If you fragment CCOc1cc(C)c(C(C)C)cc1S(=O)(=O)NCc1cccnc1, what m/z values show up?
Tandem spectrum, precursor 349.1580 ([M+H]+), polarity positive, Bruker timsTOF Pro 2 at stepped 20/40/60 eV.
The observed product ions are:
dominant [> 30 %]: 107.061 / 197.064 / 349.158
intermediate [5–30 %]: 79.042 / 80.049 / 91.054 / 92.049 / 105.070 / 109.076 / 121.101 / 133.065 / 135.081 / 182.040 / 241.089 / 269.177
minor [≤ 5 %]: 117.070 / 120.093 / 148.088 / 149.096 / 153.037
Collision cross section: 192.0
